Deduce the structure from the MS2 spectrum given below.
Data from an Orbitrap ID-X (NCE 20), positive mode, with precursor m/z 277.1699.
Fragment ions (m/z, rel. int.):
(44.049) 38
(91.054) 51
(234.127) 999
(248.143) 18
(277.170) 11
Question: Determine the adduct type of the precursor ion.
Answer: [M+H]+
Question: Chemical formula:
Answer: C19H20N2
Question: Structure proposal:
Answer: C(c1ccccc1)n1c2c(c3ccccc31)CN(C)CC2
Question: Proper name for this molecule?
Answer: Mebhydrolin
